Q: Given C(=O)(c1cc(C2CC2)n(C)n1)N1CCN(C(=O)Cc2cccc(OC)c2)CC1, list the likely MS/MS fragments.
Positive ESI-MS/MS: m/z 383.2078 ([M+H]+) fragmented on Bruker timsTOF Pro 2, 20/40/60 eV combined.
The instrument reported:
strong (>30%): 149.0715 [C8H9N2O+] 383.2085 [C21H27N4O3+]
medium (5-30%): 121.0655 [C8H9O+] 235.1556 [C12H19N4O+]
weak (<5%): 192.1134 [C10H14N3O+] 297.1234
CCS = 184.0
